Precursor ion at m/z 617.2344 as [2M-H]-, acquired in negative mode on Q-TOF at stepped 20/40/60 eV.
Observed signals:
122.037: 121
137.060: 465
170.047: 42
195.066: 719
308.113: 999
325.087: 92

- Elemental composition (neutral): C15H19NO6
- SMILES: COc1cc(C)ccc1OCC(=O)N1CCOCC1C(=O)O
